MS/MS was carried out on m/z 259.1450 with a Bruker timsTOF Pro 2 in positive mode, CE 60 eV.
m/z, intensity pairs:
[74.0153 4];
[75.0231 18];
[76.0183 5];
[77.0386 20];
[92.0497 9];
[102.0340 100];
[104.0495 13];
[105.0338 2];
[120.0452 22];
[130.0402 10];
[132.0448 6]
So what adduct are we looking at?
[M+H]+
Exact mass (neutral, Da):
258.1368
Elemental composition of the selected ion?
C15H19N2O2+
Assignment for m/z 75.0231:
C6H3+
Formula:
C15H18N2O2
Count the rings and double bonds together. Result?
8
Q: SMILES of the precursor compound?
O(CC(=O)NC1CCCCC1)c1ccccc1C#N
